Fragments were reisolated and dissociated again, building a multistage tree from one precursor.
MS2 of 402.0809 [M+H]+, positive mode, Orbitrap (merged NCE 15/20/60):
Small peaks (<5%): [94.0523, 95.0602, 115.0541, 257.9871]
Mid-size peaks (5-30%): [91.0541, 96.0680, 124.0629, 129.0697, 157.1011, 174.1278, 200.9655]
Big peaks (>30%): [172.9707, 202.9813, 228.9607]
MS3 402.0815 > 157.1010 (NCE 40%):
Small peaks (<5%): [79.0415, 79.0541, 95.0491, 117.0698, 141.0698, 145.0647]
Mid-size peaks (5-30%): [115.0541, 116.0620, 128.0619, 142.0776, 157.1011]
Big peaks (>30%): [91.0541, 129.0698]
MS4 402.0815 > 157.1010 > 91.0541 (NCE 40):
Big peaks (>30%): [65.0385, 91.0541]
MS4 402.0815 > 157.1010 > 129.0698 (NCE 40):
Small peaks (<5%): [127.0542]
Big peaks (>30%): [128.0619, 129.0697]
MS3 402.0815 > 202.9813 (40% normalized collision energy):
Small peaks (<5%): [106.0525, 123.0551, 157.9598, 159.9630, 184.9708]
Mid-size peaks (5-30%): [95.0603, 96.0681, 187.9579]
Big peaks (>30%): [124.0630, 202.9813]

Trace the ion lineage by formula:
C19H21BrN3O2+ -(C7H8BrN3O2)-> C12H13+ -(C5H6)-> C7H7+
C19H21BrN3O2+ -(C7H8BrN3O2)-> C12H13+ -(C2H4)-> C10H9+
C19H21BrN3O2+ -(C13H13NO)-> C6H8BrN2O+
Provide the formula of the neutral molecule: C19H20BrN3O2
What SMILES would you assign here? Cn1cc(Br)cc(NC(=O)N2CC3(CCC3)C2c2ccccc2)c1=O
